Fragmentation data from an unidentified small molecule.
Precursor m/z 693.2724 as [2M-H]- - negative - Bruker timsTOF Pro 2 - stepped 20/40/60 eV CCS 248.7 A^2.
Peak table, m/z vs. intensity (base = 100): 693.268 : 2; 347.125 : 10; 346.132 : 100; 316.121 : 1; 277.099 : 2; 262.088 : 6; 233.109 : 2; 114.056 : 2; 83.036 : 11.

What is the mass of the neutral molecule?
347.1394
Major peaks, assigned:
346.132 C16H17FN5O3-, 262.088 C14H13FNO3-, 83.036 C2H3N4-
Formula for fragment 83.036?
C2H3N4-
Formula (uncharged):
C16H18FN5O3
Report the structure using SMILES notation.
Cc1nnnn1C(Cc1ccc(F)cc1)C(=O)N1CCC(C(=O)O)C1
What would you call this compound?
1-[3-(4-fluorophenyl)-2-(5-methyl-1H-1,2,3,4-tetrazol-1-yl)propanoyl]pyrrolidine-3-carboxylic acid
